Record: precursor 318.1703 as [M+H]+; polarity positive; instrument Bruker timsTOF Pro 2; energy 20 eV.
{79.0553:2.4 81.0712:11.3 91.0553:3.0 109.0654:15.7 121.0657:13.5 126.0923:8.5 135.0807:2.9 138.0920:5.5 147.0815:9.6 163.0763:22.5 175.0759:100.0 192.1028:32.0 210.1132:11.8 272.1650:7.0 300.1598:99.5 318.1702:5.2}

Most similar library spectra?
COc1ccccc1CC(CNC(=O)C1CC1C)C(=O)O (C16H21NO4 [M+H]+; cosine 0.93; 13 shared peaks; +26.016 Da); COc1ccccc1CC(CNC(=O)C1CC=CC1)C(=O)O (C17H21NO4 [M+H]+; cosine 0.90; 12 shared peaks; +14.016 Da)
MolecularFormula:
C18H23NO4
What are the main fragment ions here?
300.1598 C18H22NO3+; 192.1028 C11H14NO2+; 175.0759 C11H11O2+
Predicted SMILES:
COc1ccccc1CC(CNC(=O)C1CC1C1CC1)C(=O)O
